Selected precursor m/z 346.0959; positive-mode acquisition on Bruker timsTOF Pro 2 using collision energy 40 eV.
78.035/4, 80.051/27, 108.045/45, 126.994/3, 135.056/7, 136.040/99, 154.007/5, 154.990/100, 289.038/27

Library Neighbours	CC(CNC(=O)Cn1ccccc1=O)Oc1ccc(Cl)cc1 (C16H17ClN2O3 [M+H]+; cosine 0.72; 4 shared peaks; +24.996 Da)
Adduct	[M+H]+
Formula	C17H16ClN3O3
Precursor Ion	C17H17ClN3O3+
Fragments	136.040 C7H6NO2+; 108.045 C6H6NO+; 80.051 C5H6N+
Smiles	Cn1ccc(C(=O)Nc2ccc(C(=O)NC3CC3)c(Cl)c2)cc1=O
